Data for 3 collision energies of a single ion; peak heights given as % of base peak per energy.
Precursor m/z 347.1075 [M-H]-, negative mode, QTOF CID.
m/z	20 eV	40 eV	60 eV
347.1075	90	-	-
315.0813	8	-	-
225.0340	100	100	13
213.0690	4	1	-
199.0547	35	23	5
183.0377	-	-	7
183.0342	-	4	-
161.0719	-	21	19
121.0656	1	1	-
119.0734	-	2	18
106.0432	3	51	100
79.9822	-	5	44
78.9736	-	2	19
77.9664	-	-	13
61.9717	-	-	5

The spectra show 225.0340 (C9H9N2O3S-) as the strongest signal at low energy, with 106.0432 (C7H6O-) taking its place at high energy.
Which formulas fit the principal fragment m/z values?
225.0340 C9H9N2O3S-; 199.0547 C8H11N2O2S-; 106.0432 C7H6O-; 79.9822 H2NO2S-; 78.9736 HNO2S-; 77.9664 NO2S-
What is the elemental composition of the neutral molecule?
C17H20N2O4S
Canonical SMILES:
c1cccc(CC(=O)Nc2cc(S(N)(=O)=O)cc(C)c2C)c1OC
